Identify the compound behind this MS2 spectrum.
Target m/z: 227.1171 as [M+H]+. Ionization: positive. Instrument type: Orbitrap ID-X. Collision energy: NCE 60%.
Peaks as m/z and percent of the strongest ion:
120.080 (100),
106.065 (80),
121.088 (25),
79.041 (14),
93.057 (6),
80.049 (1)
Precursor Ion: C14H15N2O+
Formula: C14H14N2O
Rdbe: 9
Groups: ketone; pyridine
Name: metyrapone
Smiles: CC(C)(C(=O)c1cccnc1)c1cccnc1
